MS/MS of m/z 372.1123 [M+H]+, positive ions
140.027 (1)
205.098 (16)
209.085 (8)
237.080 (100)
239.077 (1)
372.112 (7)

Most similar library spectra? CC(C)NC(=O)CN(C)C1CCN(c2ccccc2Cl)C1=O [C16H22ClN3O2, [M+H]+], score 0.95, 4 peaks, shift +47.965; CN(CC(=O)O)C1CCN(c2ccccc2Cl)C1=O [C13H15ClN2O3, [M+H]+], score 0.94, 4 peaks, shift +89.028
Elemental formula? C19H18ClN3O3
Output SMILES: CN(Cc1cc(-c2ccco2)on1)C1CCN(c2ccccc2Cl)C1=O
Instrument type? Bruker timsTOF Pro 2
CE: 20 eV
CCS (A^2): 187.0
